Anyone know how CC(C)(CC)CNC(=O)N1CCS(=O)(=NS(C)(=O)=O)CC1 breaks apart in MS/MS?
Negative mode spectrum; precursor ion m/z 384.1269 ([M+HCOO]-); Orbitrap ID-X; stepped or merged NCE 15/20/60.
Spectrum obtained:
44.9980   26
61.9701   49
63.9620   8
78.9730   3
78.9856   6
93.9968   40
140.9556   34
211.0216   74
257.0272   4
338.1214   100
